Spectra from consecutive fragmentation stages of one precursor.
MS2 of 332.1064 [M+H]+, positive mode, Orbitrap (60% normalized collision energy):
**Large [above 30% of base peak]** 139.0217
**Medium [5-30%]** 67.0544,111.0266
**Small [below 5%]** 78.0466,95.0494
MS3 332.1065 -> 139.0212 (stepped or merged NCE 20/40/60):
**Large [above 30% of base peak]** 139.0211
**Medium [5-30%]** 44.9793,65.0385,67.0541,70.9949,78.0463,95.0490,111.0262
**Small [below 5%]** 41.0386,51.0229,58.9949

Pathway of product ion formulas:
C16H18N3O3S+ -(C9H11N3O2)-> C7H7OS+
Formula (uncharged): C16H17N3O3S. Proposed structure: Cc1cc(C)c(C(=O)N2CC3CC2C3c2ocnc2C(N)=O)s1.
